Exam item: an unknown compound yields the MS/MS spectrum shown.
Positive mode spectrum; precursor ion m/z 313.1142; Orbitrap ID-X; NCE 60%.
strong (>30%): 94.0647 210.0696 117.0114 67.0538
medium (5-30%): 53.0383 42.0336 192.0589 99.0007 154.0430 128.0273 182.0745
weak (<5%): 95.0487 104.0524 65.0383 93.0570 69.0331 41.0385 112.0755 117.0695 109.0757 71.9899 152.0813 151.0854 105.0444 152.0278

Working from [M+H]+: M = 313.1142 - 1.0073 = 312.1069 Da.
Tolerance 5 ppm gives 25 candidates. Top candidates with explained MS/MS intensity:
C10H18F2N4O3S +0.5 ppm, 94%
C13H20N4OS2 -3.0 ppm, 100%
C13H17FN4O2S +4.2 ppm, 100%
Candidate C13H20N4OS2 preferred (-3.0 ppm, RDBE 6); candidates such as C13H17FN4O2S achieve the same coverage only with more heteroatom kinds.
Observed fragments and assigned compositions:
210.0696 C9H12N3OS+, loss of C4H9NS
94.0647 C6H8N+, loss of C7H13N3OS2
67.0538 C5H7+, loss of C8H14N4OS2
53.0383 C4H5+, loss of C9H16N4OS2
42.0336 C2H4N+, loss of C11H17N3OS2
Portions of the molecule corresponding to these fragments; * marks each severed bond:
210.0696 *C(=O)C1CCCN(c2nnc(C)s2)C1
Structure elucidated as C1C(C(=O)N2CCSCC2)CCCN1c1nnc(C)s1; its formula is C13H20N4OS2.
The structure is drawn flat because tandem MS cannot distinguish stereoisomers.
